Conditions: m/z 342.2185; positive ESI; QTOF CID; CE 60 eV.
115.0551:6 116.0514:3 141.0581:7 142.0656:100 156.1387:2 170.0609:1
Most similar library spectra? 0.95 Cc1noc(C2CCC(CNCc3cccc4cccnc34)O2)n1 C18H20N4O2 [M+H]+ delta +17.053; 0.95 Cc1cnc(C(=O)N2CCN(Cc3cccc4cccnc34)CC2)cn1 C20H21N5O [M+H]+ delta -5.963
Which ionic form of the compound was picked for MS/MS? [M+H]+
Formulas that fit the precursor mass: C18H32NO3P (-2.2 ppm), C20H27N3O2 (+2.6 ppm), C10H28FN9OS (-2.7 ppm), C12H31N5O4S (+4.5 ppm), C17H28F5N (-8.7 ppm); 29 CHNOPSFCl formulas within 10 ppm
Based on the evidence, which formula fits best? C20H27N3O2
Annotation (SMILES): C1CC(CNC(=O)Cc2cccc3cccnc23)CCN1CCOC
